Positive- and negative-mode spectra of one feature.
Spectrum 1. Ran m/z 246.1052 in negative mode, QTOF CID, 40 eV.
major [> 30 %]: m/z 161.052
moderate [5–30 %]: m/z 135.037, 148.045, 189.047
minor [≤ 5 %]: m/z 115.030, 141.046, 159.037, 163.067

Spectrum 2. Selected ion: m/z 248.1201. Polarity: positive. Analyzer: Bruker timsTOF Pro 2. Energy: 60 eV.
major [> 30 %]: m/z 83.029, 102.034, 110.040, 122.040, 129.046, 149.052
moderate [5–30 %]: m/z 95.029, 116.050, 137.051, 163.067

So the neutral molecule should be 247.1125 from 246.1052 as [M-H]-, 247.1128 from 248.1201 as [M+H]+.
1. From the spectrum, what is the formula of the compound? C13H14FN3O
2. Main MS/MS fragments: from the [M-H]- precursor, 189.047 C10H6FN2O-, 161.052 C9H6FN2-, 148.045 C8H5FN2-, 141.046 C9H5N2-, 135.037 C7H4FN2-
3. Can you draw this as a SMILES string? O=C(CCc1nc2c(F)cccc2[nH]1)NC1CC1
4. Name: N-cyclopropyl-3-(4-fluoro-1H-1,3-benzodiazol-2-yl)propanamide
